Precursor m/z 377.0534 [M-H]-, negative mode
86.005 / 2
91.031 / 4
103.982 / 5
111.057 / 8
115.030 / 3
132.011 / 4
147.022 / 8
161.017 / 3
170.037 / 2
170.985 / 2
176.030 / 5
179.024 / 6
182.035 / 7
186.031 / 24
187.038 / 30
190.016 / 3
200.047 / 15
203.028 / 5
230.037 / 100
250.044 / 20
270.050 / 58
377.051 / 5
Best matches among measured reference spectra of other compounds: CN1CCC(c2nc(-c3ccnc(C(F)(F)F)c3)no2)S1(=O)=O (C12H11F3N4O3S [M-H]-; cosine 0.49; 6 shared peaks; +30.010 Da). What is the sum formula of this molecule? C13H13F3N4O4S. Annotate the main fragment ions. 270.050 C11H7F3N3O2-; 230.037 C11H5FN3O2-; 186.031 C9H4N3O2-. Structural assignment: CN1CCC(c2nc(-c3ccnc(OCC(F)(F)F)c3)no2)S1(=O)=O. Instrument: Bruker timsTOF Pro 2. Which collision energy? 40 eV. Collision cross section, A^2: 186.5.
